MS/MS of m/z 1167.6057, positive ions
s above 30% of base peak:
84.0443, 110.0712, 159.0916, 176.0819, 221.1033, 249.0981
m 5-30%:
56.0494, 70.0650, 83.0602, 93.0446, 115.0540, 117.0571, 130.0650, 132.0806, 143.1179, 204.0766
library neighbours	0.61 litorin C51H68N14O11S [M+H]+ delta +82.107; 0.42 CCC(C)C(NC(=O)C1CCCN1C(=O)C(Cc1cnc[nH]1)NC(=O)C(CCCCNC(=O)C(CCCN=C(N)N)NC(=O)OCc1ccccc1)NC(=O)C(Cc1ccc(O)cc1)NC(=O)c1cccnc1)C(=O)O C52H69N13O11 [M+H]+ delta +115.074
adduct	[M+H]+
formula	C56H78N16O12
fragments	249.0981 C11H13N4O3+, 221.1033 C10H13N4O2+, 159.0916 C10H11N2+, 110.0712 C5H8N3+, 84.0443 C4H6NO+
smiles	CCNC(=O)C1CCCN1C(=O)C(CCCN=C(N)N)NC(=O)C(CC(C)C)NC(=O)C(C)NC(=O)C(Cc1ccc(O)cc1)NC(=O)C(CO)NC(=O)C(Cc1c[nH]c2ccccc12)NC(=O)C(Cc1cnc[nH]1)NC(=O)C1CCC(=O)N1
name	Alarelin
instrument	Orbitrap ID-X, MSn scans merged into one pseudo-MS2
collision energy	merged NCE 20/40/45/60
